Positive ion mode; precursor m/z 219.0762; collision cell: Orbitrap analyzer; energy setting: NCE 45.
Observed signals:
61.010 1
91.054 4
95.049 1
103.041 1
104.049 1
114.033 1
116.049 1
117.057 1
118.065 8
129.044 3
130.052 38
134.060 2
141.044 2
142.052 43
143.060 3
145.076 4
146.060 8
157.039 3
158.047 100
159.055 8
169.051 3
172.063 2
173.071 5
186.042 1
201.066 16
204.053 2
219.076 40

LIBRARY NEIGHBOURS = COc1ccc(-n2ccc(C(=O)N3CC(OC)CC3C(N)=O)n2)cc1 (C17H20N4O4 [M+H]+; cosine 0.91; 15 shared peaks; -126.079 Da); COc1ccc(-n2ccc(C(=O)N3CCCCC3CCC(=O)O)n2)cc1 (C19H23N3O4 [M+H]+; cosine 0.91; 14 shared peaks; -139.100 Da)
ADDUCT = [M+H]+
CANDIDATE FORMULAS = C9H12F2N2S (0.0 ppm), C11H10N2O3 (-1.0 ppm), C8H14ClF3O (+1.8 ppm), C6H11ClN6O (+2.9 ppm), C6H10F4N2O2 (+5.0 ppm); 6 CHNOPSFCl formulas within 5 ppm
FORMULA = C11H10N2O3
FRAGMENTS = 201.066 C11H9N2O2+, 159.055 C9H7N2O+, 158.047 C9H6N2O+, 142.052 C9H6N2+, 130.052 C8H6N2+
SMILES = COc1ccc(-n2ccc(C(=O)O)n2)cc1
